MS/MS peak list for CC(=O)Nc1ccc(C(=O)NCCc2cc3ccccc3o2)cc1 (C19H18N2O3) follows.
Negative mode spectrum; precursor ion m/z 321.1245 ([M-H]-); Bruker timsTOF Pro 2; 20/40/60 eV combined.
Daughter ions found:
ABUNDANT [> 30 %] at m/z 321.125 [C19H17N2O3-].
LESS ABUNDANT [5–30 %] at m/z 92.051 [C6H6N-] 118.030 [C7H4NO-] 133.053 [C8H7NO-] 135.056 [C7H7N2O-] 147.056 [C8H7N2O-] 177.067 [C9H9N2O2-] 189.067 [C10H9N2O2-].
